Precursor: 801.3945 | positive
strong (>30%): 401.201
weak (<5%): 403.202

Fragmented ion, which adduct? [2M+H]+. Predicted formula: C21H28N4O2S. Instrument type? Bruker timsTOF Pro 2. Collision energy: 20 eV. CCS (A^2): 280.3.
